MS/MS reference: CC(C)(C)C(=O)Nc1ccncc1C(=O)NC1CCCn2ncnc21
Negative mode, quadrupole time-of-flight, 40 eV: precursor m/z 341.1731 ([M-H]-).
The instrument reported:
big peaks (> 30 %): [177.1038 [C10H13N2O-]; 341.1743 [C17H21N6O2-]]
mid-size peaks (5–30 %): [93.0460 [C5H5N2-]; 101.0608; 199.0502 [C11H7N2O2-]; 202.0982 [C11H12N3O-]]
small peaks (≤ 5 %): [68.0256 [C2H2N3-]; 118.0412 [C6H4N3-]; 162.0311 [C7H4N3O2-]; 212.0942 [C11H10N5-]; 220.1091 [C11H14N3O2-]; 221.1409; 240.0896 [C12H10N5O-]]
